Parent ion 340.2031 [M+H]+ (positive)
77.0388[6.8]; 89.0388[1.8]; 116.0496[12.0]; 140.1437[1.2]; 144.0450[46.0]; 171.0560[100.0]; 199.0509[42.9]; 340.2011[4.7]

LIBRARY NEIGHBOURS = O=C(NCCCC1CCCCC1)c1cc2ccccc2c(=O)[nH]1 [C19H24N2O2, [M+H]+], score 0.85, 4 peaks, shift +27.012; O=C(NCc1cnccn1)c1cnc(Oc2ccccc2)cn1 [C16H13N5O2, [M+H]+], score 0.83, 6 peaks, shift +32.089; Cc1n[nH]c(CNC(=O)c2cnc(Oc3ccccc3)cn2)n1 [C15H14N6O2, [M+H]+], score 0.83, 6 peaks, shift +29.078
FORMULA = C20H25N3O2
FRAGMENTS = 199.0509 C11H7N2O2+, 171.0560 C10H7N2O+, 77.0388 C6H5+
DIAGNOSTIC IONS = 77.0388 = phenyl
SMILES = CC(C)C1(C)CCN(C(=O)c2cnc(Oc3ccccc3)cn2)CC1
INSTRUMENT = Bruker timsTOF Pro 2
COLLISION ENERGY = 40 eV
CCS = 189.0
